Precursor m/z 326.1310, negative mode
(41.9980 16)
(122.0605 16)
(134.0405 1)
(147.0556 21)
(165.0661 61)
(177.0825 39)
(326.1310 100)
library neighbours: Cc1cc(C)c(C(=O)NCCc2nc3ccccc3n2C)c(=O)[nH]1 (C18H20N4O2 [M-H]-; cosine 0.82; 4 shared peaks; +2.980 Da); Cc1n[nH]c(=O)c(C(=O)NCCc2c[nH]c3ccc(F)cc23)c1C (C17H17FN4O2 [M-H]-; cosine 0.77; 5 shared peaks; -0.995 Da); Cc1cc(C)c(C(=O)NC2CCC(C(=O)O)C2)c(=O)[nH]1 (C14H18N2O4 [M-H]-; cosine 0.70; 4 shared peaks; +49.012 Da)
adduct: [M-H]-
formula: C18H18FN3O2
fragments: 177.0825 C10H10FN2-, 165.0661 C8H9N2O2-, 147.0556 C8H7N2O-
rdbe: 11
smiles: Cc1cc(C)c(C(=O)NCCc2c[nH]c3ccc(F)cc23)c(=O)[nH]1
instrument: Orbitrap ID-X
collision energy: merged NCE 20/45/60
